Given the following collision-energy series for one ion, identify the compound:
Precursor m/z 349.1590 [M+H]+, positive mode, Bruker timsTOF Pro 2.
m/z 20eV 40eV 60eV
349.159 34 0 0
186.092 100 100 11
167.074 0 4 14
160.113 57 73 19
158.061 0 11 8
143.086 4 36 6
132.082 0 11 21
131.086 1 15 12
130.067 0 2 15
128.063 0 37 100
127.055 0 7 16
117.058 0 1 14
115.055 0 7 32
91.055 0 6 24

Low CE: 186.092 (C12H12NO+) most intense. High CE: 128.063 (C10H8+) most intense.
FRAGMENTS	186.092 C12H12NO+; 160.113 C11H14N+; 158.061 C10H8NO+; 143.086 C11H11+; 132.082 C9H10N+; 131.086 C10H11+; 128.063 C10H8+; 127.055 C10H7+
FORMULA	C18H24N2O3S
SMILES	C1CS(=O)(=O)CCC1CNC(=O)N1CCC=C(c2ccccc2)C1
NAME	N-[(1,1-dioxo-1lambda6-thian-4-yl)methyl]-5-phenyl-1,2,3,6-tetrahydropyridine-1-carboxamide
